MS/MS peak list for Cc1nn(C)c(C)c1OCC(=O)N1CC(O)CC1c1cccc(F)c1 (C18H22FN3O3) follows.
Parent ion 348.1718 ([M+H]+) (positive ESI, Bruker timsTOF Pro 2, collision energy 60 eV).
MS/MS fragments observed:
**>30%** 109.046 [C7H6F+] / 147.061 [C10H8F+]
**5-30%** 97.076 [C5H9N2+] / 108.038 [C7H5F+] / 127.055 / 127.087 [C6H11N2O+] / 135.061 [C9H8F+] / 136.033 / 146.053 / 148.058 [C9H7FN+] / 162.073 [C10H9FN+] / 222.093 [C12H13FNO2+]
